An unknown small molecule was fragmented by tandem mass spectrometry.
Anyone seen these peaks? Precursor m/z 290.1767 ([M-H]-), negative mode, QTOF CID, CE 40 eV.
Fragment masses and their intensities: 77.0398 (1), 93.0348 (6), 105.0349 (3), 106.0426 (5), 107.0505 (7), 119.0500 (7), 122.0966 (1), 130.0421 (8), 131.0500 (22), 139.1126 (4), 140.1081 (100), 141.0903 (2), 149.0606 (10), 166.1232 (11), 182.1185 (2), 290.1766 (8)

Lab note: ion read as [M-H]-, so M = 290.1767 + 1.0073 = 291.1840 Da.
10 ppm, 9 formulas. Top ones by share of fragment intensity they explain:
C10H25N7OS -0.5 ppm, 79%
C17H25NO3 +1.8 ppm, 99%
C11H26N5O2P +5.4 ppm, 78%
With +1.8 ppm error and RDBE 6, C17H25NO3 fits the fragments better than the alternatives.
What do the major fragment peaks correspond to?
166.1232 C10H16NO-, loss of C7H8O2
149.0606 C9H9O2-, loss of C8H15NO
140.1081 C8H14NO-, loss of C9H10O2
131.0500 C9H7O-, loss of C8H17NO2
130.0421 C9H6O-, loss of C8H18NO2
119.0500 C8H7O-, loss of C9H17NO2
107.0505 C7H7O-, loss of C10H17NO2
106.0426 C7H6O-, loss of C10H18NO2
93.0348 C6H5O-, loss of C11H19NO2
Cleavage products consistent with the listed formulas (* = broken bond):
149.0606 *C(CO)Cc1ccc(O)cc1
140.1081 *NC(=O)C1CCCCCC1
119.0500 *C(*)Cc1ccc(O)cc1
107.0505 *Cc1ccc(O)cc1
The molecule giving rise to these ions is O=C(NC(CO)Cc1ccc(O)cc1)C1CCCCCC1 (C17H25NO3).
